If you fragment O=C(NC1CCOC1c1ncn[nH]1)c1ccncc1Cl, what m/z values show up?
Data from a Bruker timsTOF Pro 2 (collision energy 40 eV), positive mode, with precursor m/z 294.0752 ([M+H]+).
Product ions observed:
70.041, Intensität 8
76.019, Intensität 3
82.041, Intensität 2
84.985, Intensität 10
96.020, Intensität 4
110.072, Intensität 11
111.995, Intensität 54
120.056, Intensität 3
138.067, Intensität 8
139.990, Intensität 100
258.055, Intensität 4
Ion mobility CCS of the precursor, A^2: 162.6
